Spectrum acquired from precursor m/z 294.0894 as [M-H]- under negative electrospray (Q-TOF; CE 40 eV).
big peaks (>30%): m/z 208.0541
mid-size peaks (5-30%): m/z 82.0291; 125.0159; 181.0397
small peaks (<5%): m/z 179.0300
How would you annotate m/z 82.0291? C4H4NO-. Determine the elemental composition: C15H18ClNO3. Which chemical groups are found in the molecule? carboxylic acid; amide; benzene ring; aryl chloride. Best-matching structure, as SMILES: c1cc(C)c(Cl)cc1C(=O)N(CC(C)C(=O)O)C1CC1. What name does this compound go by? 3-[1-(3-chloro-4-methylphenyl)-N-cyclopropylformamido]-2-methylpropanoic acid.
